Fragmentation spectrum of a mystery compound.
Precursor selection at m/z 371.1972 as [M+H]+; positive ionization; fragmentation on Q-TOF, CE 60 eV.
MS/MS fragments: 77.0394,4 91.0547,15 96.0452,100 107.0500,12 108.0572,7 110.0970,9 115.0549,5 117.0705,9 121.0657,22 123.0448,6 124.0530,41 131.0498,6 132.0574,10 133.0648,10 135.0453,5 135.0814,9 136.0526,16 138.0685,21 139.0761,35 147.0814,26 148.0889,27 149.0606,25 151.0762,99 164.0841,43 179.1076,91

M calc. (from [M+H]+): 371.1972 - 1.0073 = 370.1899 Da
Against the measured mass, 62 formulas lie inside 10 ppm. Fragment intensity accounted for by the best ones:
C14H26N8O2S -0.1 ppm, 100%
C18H27FN2O5 -1.3 ppm, 100%
C21H26N2O4 +1.8 ppm, 100%
Coverage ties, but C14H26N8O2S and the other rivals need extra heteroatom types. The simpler C21H26N2O4 is right (+1.8 ppm; RDBE 10).
Product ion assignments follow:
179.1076 C11H15O2+, loss of C10H12N2O2
164.0841 C10H12O2+, loss of C11H15N2O2
148.0889 C10H12O+, loss of C11H15N2O3
147.0814 C10H11O+, loss of C11H16N2O3
139.0761 C8H11O2+, loss of C13H16N2O2
124.0530 C7H8O2+, loss of C14H19N2O2
96.0452 C5H6NO+, loss of C16H21NO3
Fragment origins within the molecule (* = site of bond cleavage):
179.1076 *C(C)(C)c1ccc(OC)c(OC)c1
139.0761 *c1ccc(OC)c(OC)c1
96.0452 *Oc1cccnc1
The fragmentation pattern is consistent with N1(C(=O)C(C)(C)c2ccc(OC)c(OC)c2)CCC(Oc2cccnc2)C1, formula C21H26N2O4.
